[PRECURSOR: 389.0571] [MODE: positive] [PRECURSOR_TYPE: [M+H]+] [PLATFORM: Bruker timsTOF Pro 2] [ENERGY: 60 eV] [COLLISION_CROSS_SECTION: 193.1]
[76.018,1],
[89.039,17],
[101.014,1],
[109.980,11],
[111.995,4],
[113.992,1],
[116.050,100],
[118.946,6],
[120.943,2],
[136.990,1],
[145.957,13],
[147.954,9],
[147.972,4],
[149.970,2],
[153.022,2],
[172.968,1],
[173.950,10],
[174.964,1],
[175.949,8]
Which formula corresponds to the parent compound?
C18H14Cl2N4O2
Functional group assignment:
amide; lactam; nitrile; benzene ring; pyridine; aryl chloride
Please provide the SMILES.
N#Cc1ccc(CN2CCC(NC(=O)c3c(Cl)cncc3Cl)C2=O)cc1
Which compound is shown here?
3,5-dichloro-N-{1-[(4-cyanophenyl)methyl]-2-oxopyrrolidin-3-yl}pyridine-4-carboxamide
